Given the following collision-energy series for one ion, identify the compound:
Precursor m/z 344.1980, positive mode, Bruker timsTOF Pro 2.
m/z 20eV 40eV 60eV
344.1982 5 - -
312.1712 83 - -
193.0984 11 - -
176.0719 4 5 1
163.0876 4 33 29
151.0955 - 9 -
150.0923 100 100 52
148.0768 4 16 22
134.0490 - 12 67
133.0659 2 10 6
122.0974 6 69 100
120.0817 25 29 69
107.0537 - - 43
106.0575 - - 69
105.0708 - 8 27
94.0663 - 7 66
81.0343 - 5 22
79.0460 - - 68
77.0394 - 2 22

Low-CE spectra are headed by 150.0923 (C9H12NO+); high-CE spectra are headed by 122.0974 (C8H12N+).
Q: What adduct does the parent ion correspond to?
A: [M+H]+
Q: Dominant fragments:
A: 312.1712 C18H22N3O2+; 193.0984 C10H13N2O2+; 163.0876 C9H11N2O+; 150.0923 C9H12NO+; 148.0768 C9H10NO+; 134.0490 C7H6N2O+; 133.0659 C9H9O+; 122.0974 C8H12N+
Q: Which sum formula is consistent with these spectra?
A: C19H25N3O3
Q: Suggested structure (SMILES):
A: CCC(NC(=O)N1CCCC1c1ccc(COC)o1)c1ccncc1
